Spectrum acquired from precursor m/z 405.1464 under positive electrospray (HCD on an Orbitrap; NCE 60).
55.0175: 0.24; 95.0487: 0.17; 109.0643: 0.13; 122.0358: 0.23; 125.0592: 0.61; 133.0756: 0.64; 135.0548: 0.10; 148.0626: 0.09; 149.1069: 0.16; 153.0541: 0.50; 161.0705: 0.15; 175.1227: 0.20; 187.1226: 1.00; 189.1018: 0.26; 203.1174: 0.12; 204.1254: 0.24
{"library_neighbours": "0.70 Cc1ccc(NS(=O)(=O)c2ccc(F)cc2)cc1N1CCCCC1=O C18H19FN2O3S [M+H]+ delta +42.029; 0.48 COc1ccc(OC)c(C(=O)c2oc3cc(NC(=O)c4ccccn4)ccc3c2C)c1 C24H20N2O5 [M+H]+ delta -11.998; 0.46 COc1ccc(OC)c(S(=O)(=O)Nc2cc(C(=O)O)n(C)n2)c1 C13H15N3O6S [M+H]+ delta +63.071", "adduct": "[M+H]+", "formula": "C20H24N2O5S", "fragments": "204.1254 C12H16N2O+; 189.1018 C11H13N2O+; 187.1226 C12H15N2+; 175.1227 C11H15N2+; 133.0756 C8H9N2+; 125.0592 C7H9O2+; 122.0358 C7H6O2+; 55.0175 C3H3O+", "smiles": "COc1ccc(S(=O)(=O)Nc2ccc(C)c(N3CCCCC3=O)c2)c(OC)c1"}
